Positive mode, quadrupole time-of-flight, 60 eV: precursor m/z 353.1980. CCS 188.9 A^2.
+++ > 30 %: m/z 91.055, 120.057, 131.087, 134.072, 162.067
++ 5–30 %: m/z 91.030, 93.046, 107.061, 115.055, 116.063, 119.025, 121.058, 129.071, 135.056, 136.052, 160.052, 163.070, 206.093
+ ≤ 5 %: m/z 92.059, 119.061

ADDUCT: [M+H]+
FORMULA: C20H24N4O2
SMILES: O=C(Nc1cccnc1N1CCOCC1)N1CCC(c2ccccc2)C1
